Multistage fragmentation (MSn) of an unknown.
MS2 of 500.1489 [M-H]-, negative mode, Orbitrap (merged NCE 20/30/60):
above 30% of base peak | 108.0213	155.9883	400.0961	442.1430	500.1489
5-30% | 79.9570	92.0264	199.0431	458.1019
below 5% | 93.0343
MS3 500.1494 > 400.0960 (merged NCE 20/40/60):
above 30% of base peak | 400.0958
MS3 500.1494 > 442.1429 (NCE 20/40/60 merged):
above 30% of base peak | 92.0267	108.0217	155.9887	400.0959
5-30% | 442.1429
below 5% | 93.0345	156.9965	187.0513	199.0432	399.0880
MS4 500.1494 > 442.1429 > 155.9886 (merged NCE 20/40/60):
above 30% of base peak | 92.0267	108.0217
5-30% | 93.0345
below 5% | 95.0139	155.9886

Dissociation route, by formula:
C24H26N3O7S- -(C5H8O2)-> C19H18N3O5S-
C24H26N3O7S- -(C2H2O2)-> C22H24N3O5S- -(C16H20N3O2)-> C6H4O3S-
FORMULA	C24H27N3O7S
SMILES	CC(C)Oc1ccc(S(=O)(=O)N2CCN(c3ccc(-c4ncco4)c(OCC(=O)O)c3)CC2)cc1
NAME	Asapiprant
